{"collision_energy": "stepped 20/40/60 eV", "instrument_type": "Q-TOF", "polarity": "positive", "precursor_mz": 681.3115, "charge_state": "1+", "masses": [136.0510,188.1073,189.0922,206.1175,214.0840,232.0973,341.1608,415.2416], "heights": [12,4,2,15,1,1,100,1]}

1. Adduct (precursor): [2M+H]+
2. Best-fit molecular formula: C18H20N4O3
3. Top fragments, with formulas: 341.1608 C18H21N4O3+; 206.1175 C12H16NO2+; 136.0510 C6H6N3O+
4. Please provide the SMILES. Cc1nnccc1NC(=O)N1CCC(c2ccccc2C(=O)O)CC1
5. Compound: 2-{1-[(3-methylpyridazin-4-yl)carbamoyl]piperidin-4-yl}benzoic acid
